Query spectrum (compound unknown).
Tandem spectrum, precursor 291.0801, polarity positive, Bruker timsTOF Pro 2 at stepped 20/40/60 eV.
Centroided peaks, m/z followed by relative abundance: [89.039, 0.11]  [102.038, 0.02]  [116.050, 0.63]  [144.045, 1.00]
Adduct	[M+H]+
Fragments	144.045 C9H6NO+; 116.050 C8H6N+
Formula	C14H14N2O3S
Groups	carboxylic acid, amide, thioether, benzene ring, indole
Smiles	C1CC(NC(=O)c2cccc3cc[nH]c23)(C(=O)O)CS1
